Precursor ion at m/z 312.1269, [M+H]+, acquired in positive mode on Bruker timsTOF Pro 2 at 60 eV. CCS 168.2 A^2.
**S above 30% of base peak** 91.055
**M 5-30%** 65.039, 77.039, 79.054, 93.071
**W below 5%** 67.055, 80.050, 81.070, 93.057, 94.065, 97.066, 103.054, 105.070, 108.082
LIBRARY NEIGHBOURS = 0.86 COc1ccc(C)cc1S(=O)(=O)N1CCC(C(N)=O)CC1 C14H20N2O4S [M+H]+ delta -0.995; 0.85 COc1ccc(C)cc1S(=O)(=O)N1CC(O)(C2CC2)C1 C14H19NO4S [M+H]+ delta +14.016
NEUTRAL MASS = 311.1191
FORMULA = C15H21NO4S
PRECURSOR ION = C15H22NO4S+
DIAGNOSTIC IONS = 77.039 = phenyl
GROUPS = alcohol, sulfonamide, benzene ring
SMILES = Cc1cccc(S(=O)(=O)NC2CC(O)C23CCOCC3)c1
